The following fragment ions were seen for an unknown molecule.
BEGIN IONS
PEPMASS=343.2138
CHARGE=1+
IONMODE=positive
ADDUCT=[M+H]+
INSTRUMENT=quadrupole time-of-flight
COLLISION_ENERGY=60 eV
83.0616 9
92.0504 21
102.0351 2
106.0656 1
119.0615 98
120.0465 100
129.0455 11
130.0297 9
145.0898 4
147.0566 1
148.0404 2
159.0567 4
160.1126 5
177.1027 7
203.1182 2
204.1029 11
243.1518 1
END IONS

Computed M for [M+H]+: 343.2138 - 1.0073 = 342.2065
The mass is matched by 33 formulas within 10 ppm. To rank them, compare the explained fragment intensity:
C19H26N4O2 +2.8 ppm, 100%
C14H27ClN8 +5.3 ppm, 95%
C12H26N10S +0.8 ppm, 92%
C12H23FN10O +7.3 ppm, 92%
C16H27FN4O3 -0.6 ppm, 86%
C19H26N4O2 is favoured by the fragmentation data (+2.8 ppm; RDBE 9).
Product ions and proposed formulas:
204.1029 C12H14NO2+, loss of C7H13N3
177.1027 C10H13N2O+, loss of C9H14N2O
160.1126 C11H14N+, loss of C8H13N3O2
130.0297 C8H4NO+, loss of C11H23N3O
129.0455 C8H5N2+, loss of C11H22N2O2
120.0465 C7H6NO+, loss of C12H21N3O
119.0615 C7H7N2+, loss of C12H20N2O2
92.0504 C6H6N+, loss of C13H21N3O2
83.0616 C4H7N2+, loss of C15H20N2O2
Cleavage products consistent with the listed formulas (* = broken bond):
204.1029 *C(=O)c1ccccc1NC(=O)C(C)(C)C
177.1027 *CCCNC(=O)c1ccccc1N*
130.0297 *CNC(=O)c1ccccc1*
92.0504 *Nc1ccccc1*
It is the C19H26N4O2 compound drawn as Cc1nccn1CCCNC(=O)c1ccccc1NC(=O)C(C)(C)C.
